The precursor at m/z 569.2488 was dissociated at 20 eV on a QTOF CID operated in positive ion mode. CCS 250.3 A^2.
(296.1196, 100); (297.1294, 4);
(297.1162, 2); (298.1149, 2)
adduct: [2M+Na]+
formula: C15H19N3S
fragments: 296.1196 C15H19N3NaS+
